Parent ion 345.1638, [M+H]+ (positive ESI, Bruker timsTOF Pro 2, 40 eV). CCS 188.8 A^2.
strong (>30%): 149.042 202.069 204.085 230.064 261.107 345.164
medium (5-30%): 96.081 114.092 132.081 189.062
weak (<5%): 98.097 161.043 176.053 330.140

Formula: C19H24N2O2S
Precursor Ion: C19H25N2O2S+
Fragments: 261.107 C14H17N2OS+; 230.064 C13H12NOS+; 204.085 C12H14NS+; 202.069 C12H12NS+; 189.062 C11H11NS+
Groups: amide; alcohol; benzene ring; thiazole
Smiles: c1(C(=O)N(C)C2CCCC2O)sc(-c2ccc(CC)cc2)nc1C
